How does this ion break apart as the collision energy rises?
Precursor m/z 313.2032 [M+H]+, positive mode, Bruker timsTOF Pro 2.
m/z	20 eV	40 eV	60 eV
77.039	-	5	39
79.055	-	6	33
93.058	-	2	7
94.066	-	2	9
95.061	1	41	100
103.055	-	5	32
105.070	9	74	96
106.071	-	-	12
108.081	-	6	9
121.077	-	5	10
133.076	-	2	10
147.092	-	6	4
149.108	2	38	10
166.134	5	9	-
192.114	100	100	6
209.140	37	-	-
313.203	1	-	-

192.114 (C10H14N3O+) dominates at low energy and 95.061 (C5H7N2+) at high energy.
FRAGMENTS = 209.140 C10H17N4O+; 192.114 C10H14N3O+; 149.108 C9H13N2+; 121.077 C7H9N2+; 105.070 C8H9+; 103.055 C8H7+; 95.061 C5H7N2+; 79.055 C6H7+
FORMULA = C18H24N4O
NAME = 3-[(1-methyl-1H-pyrazol-4-yl)methyl]-N-(1-phenylethyl)pyrrolidine-1-carboxamide
SMILES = CC(NC(=O)N1CCC(Cc2cnn(C)c2)C1)c1ccccc1
